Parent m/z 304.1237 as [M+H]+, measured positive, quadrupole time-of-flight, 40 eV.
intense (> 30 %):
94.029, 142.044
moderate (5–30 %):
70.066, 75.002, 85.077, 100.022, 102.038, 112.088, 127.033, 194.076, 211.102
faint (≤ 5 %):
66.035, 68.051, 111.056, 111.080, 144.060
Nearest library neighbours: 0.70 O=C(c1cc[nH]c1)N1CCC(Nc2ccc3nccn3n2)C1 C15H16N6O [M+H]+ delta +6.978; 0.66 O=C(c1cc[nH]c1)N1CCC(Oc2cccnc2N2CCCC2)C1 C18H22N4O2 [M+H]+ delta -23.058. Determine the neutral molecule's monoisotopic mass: 303.1154. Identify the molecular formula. C14H17N5OS. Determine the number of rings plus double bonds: 9. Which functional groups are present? amide. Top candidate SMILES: O=C(NC1(CNc2nc(C3CC3)ns2)CC1)c1ccc[nH]1.
